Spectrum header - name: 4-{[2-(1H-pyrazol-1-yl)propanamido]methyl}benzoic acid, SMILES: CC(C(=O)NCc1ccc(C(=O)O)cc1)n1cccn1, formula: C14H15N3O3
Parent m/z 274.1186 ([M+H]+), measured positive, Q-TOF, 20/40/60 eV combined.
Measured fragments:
high (over 30%)	95.0606 [C5H7N2+] / 107.0494 [C7H7O+] / 135.0444 [C8H7O2+] / 274.1193 [C14H16N3O3+]
mid (5 to 30%)	77.0388 [C6H5+] / 178.0865 [C10H12NO2+] / 229.0975
low (up to 5%)	68.0494 [C4H6N+] / 69.0449 [C3H5N2+] / 79.0543 [C6H7+] / 256.1082 [C14H14N3O2+]
Ion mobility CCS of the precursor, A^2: 168.1
